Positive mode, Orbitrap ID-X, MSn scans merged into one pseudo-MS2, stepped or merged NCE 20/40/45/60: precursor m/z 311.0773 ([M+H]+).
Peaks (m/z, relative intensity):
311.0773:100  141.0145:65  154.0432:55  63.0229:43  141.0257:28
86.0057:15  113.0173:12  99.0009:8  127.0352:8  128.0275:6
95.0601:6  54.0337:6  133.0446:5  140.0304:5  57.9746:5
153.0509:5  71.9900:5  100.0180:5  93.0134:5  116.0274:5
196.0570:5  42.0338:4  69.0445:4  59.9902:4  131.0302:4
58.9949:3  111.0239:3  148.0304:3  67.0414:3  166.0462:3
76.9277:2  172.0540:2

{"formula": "C13H12F2N4OS", "smiles": "O=C(NC1CN(c2nnc(C)s2)C1)c1c(F)cccc1F"}
